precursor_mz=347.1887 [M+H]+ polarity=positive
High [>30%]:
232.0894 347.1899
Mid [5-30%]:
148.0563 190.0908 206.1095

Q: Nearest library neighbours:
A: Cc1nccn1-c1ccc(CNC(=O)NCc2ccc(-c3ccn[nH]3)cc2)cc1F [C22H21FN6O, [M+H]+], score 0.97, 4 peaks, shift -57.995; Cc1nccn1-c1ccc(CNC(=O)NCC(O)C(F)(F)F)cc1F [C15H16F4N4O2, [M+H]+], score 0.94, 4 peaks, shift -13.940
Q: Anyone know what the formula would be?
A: C18H23FN4O2
Q: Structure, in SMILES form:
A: Cc1nccn1-c1ccc(CNC(=O)NC(C)C2CCCO2)cc1F
Q: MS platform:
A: Bruker timsTOF Pro 2
Q: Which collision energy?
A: 20/40/60 eV combined
Q: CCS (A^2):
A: 190.4
